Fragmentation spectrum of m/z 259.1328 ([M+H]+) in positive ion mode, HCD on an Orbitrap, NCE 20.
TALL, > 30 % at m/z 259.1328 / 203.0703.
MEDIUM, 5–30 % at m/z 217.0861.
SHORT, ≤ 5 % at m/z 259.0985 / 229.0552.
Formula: C16H18O3
Fragments: 217.0861 C13H13O3+
Class: Organoheterocyclic compounds > Benzopyrans > 1-benzopyrans
Smiles: C=CC(C)(C)c1c(OC)oc2cccc(C)c2c1=O
